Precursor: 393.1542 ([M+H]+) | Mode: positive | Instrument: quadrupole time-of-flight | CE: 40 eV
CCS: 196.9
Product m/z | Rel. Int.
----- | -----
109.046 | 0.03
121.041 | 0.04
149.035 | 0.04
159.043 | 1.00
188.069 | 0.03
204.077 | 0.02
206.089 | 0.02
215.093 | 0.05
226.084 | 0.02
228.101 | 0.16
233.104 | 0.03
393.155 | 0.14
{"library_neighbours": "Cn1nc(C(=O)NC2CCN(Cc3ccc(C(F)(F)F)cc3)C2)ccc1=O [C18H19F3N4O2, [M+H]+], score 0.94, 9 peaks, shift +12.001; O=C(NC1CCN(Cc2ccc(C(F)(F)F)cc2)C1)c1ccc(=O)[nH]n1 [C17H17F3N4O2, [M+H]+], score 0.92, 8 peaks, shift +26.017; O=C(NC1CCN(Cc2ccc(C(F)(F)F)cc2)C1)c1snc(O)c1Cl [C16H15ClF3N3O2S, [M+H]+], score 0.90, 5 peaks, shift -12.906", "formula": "C19H19F3N4O2", "fragments": "159.043 C8H6F3+; 149.035 C7H5N2O2+", "smiles": "NC(=O)c1ccc(C(=O)NC2CCN(Cc3ccc(C(F)(F)F)cc3)C2)nc1"}
